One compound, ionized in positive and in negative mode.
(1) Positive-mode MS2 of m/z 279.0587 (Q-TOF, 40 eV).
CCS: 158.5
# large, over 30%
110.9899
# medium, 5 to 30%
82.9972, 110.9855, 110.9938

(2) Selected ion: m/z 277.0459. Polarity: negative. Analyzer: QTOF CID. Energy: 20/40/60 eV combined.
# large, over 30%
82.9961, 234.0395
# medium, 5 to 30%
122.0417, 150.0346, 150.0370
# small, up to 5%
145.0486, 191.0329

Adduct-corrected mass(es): 278.0514 from 279.0587 as [M+H]+; 278.0532 from 277.0459 as [M-H]-.
Formula: C13H11FN2O2S
Fragments: from the [M+H]+ precursor, 110.9899 C5H3OS+
Smiles: NC(=O)C(NC(=O)c1ccsc1)c1ccc(F)cc1
